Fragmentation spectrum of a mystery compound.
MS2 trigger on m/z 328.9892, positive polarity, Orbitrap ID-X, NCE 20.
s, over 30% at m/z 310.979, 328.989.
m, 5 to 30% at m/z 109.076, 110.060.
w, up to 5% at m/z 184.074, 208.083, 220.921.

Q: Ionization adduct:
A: [M+H]+
Q: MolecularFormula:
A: C10H9IN4O
Q: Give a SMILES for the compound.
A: O=C(NCc1ccccn1)c1[nH]ncc1I
